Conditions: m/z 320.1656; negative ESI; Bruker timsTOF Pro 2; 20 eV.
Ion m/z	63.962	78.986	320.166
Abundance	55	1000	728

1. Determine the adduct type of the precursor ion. [M-H]-
2. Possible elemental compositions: C13H27N3O4S (+2.0 ppm), C8H22F3N7O3 (-2.3 ppm), C15H29Cl2N3 (-3.0 ppm), C11H24FN7OS (-5.7 ppm), C13H28ClN5S (-7.8 ppm); 25 CHNOPSFCl formulas within 10 ppm
3. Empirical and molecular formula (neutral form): C13H27N3O4S
4. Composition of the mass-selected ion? C13H26N3O4S-
5. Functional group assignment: amide, alcohol, tertiary amine, sulfonamide, piperazine
6. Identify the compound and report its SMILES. CC(C)(C)C(O)CN1CCN(C(=O)CNS(C)(=O)=O)CC1
